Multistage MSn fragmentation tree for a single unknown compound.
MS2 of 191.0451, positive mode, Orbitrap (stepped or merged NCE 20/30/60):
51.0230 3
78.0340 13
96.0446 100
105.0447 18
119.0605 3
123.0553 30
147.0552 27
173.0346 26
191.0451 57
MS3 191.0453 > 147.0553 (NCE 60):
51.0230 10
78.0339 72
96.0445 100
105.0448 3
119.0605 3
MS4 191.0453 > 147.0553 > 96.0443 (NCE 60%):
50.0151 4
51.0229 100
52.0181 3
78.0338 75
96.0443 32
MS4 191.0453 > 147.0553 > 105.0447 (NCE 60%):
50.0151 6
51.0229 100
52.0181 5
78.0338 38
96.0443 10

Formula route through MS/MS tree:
C9H7N2O3+ -(CO2)-> C8H7N2O+ -(C3HN)-> C5H6NO+
C9H7N2O3+ -(CO2)-> C8H7N2O+ -(C2H2O)-> C6H5N2+
- What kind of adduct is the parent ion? [M+H]+
- Write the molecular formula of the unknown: C9H6N2O3
- Candidate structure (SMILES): O=C(O)c1cnc2ccccn2c1=O
